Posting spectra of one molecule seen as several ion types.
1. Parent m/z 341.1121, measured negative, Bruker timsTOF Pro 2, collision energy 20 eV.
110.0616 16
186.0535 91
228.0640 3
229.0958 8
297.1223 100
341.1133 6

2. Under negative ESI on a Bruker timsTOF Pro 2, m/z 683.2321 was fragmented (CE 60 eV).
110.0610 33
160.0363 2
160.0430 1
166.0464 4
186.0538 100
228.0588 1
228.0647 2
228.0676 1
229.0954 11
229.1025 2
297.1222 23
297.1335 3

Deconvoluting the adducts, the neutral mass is 342.1194 from 341.1121 as [M-H]-; 342.1197 from 683.2321 as [2M-H]-.
formula: C16H17F3N2O3
fragments: from the [2M-H]- precursor, 297.1222 C15H16F3N2O-, 186.0538 C9H7F3N-, 110.0610 C6H8NO-
smiles: O=C(O)C1(C(=O)N2CCN(c3ccc(C(F)(F)F)cc3)CC2)CC1
